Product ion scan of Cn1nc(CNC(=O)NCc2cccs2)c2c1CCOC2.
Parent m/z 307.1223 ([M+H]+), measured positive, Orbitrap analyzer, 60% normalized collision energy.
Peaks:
High [over 30%]: 97.0105 [C5H5S+], 121.0759 [C7H9N2+], 151.0865 [C8H11N2O+]
Mid [5 to 30%]: 68.0493
